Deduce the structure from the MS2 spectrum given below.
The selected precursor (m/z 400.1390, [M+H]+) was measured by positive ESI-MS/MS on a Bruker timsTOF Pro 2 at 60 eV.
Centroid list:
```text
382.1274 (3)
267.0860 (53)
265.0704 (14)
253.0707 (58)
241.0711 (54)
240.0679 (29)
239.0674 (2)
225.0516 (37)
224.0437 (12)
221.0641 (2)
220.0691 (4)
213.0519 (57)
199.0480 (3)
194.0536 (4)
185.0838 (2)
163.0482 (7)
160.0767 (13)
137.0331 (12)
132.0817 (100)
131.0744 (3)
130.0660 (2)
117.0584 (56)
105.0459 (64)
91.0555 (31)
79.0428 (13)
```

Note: [M+H]+ assumed; M = 400.1390 - 1.0073 = 399.1317 Da.
Mass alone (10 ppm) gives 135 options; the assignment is C20H16F3N5O, error +2.6 ppm, RDBE 14.
Peak-by-peak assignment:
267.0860 C12H10F3N4+, loss of C8H7NO
265.0704 C12H8F3N4+, loss of C8H9NO
253.0707 C11H8F3N4+, loss of C9H9NO
241.0711 C10H8F3N4+, loss of C10H9NO
240.0679 C12H7FN5+, loss of C8H10F2O
224.0437 C10H5F3N3+, loss of C10H12N2O
160.0767 C10H10NO+, loss of C10H7F3N4
Cleaved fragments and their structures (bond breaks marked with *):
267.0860 *CCNc1cc(C(F)(F)F)nc(-c2ccncc2)n1
265.0704 *CCNc1cc(C(F)(F)F)nc(-c2ccncc2)n1
253.0707 *CNc1cc(C(F)(F)F)nc(-c2ccncc2)n1
241.0711 *Nc1cc(C(F)(F)F)nc(-c2ccncc2)n1
Taken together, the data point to O=C1Cc2ccccc2N1CCNc1cc(C(F)(F)F)nc(-c2ccncc2)n1 (C20H16F3N5O).
